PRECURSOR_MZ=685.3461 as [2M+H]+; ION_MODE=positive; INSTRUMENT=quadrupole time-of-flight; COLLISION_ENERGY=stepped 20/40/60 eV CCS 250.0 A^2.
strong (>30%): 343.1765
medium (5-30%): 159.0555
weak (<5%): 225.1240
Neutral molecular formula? C18H22N4O3. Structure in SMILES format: O=C(Cn1cnc2ccccc21)NC1CCC(=O)NC1C1CCCO1.
